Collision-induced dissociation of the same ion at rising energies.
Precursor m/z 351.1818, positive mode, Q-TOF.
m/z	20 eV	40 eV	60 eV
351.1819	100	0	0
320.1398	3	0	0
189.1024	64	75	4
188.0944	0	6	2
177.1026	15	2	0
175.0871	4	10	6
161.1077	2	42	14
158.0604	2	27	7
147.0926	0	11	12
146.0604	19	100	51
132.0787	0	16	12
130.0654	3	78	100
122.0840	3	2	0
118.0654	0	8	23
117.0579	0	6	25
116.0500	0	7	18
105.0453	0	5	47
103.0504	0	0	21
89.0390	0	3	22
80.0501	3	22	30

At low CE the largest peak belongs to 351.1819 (C20H23N4O2+); by high CE, 130.0654 (C9H8N+) is largest.
Which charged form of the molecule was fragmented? [M+H]+
State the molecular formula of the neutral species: C20H22N4O2
What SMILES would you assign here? C(NCC1CC(=O)N(C)C1c1ccncc1)c1ccc(C#N)c(OC)c1
